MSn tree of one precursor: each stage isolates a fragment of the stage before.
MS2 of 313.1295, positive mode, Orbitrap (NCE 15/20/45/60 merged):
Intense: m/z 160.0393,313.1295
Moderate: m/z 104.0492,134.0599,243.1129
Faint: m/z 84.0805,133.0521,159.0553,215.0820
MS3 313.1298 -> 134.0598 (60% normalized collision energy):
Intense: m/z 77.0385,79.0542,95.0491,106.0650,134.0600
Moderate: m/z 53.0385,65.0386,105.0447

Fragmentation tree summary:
C16H17N4O3+ -(C8H9N3O2)-> C8H8NO+
Adduct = [M+H]+
Formula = C16H16N4O3
Smiles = c1nc(C2CCCCN2C(=O)c2cc3nc(C)ccc3o2)no1
